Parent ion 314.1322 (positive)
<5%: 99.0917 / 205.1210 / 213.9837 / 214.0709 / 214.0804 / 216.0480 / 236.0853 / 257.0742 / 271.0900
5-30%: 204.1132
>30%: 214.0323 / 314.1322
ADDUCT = [M+H]+
CANDIDATE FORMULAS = C11H18F3N3O4 (-0.1 ppm), C17H19N3OS (+0.1 ppm), C11H22Cl2FN5 (+4.1 ppm), C12H19F4N3S (+4.3 ppm); 13 CHNOPSFCl formulas within 5 ppm
FORMULA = C17H19N3OS
FRAGMENTS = 271.0900 C15H15N2OS+; 214.0323 C12H8NOS+; 204.1132 C11H14N3O+
SMILES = CN1CCN(C(=O)c2cccnc2Sc2ccccc2)CC1
INSTRUMENT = Orbitrap ID-X
COLLISION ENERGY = NCE 20
